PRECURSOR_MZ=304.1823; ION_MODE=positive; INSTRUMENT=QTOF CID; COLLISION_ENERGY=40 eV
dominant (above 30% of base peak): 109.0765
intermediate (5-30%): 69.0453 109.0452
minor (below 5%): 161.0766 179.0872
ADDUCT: [M+H]+
NEUTRAL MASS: 303.1747
CANDIDATE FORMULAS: C9H24ClF2N7 (+0.2 ppm), C17H22FN3O (+1.1 ppm), C7H20F3N9O (+2.4 ppm), C9H21N9O3 (-5.6 ppm); 15 CHNOPSFCl formulas within 10 ppm
FORMULA: C17H22FN3O
NAME: 4-(3-fluorophenyl)-N-[2-(1H-imidazol-2-yl)propan-2-yl]-3-methylbutanamide
SMILES: CC(CC(=O)NC(C)(C)c1ncc[nH]1)Cc1cccc(F)c1
